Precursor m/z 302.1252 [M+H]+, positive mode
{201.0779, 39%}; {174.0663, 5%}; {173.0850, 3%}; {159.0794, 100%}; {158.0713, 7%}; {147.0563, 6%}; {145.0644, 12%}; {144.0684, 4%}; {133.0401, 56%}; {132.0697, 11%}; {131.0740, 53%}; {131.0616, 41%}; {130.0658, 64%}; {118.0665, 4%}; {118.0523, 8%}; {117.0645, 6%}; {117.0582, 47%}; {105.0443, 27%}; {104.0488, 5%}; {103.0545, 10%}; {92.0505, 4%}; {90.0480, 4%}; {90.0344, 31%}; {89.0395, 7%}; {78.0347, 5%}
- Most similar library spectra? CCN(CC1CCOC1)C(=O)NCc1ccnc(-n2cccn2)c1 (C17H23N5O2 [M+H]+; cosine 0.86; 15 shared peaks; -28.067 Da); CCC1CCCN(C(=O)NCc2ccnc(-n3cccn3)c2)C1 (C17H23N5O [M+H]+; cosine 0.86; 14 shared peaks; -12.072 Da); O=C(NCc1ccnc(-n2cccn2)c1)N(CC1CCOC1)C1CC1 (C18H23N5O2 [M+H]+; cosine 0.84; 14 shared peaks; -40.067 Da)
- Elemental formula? C14H15N5O3
- What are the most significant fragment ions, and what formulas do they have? 201.0779 C10H9N4O+; 133.0401 C7H5N2O+; 90.0344 C6H4N+
- Enter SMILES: O=C(O)C1CN(C(=O)NCc2ccnc(-n3cccn3)c2)C1
- Which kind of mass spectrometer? Bruker timsTOF Pro 2
- Which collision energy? 60 eV
- Collision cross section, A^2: 167.0
